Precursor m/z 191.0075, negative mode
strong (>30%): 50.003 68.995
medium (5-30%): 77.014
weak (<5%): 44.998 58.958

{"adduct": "[M-H]-", "formula": "C6H3F3N2O2", "smiles": "c1cc(C(F)(F)F)nc(C(=O)O)n1", "instrument": "Orbitrap ID-X", "collision_energy": "NCE 60%"}
